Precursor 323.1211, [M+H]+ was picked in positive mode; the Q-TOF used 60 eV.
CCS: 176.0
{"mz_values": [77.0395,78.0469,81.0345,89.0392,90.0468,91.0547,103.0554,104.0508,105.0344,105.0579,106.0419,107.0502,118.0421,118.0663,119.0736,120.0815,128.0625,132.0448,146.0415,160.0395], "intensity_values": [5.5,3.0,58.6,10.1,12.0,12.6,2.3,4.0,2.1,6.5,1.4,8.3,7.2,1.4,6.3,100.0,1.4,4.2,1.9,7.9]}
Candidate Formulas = C16H16F2N2O3 (+2.9 ppm), C24H15F (-6.1 ppm), C19H15FN2O2 (+6.4 ppm), C11H22F4N2S2 (-6.9 ppm), C11H19FN4O4S (+8.4 ppm); 61 CHNOPSFCl formulas within 10 ppm
Formula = C16H16F2N2O3
Precursor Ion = C16H17F2N2O3+
Fragments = 132.0448 C8H6NO+, 104.0508 C4H7FNO+, 91.0547 C7H7+, 90.0468 C7H6+
Diagnostic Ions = 91.0547 = benzyl/tropylium
Rdbe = 9
Smiles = CNC(=O)c1ccc(CN(Cc2ccco2)C(=O)C(F)F)cc1
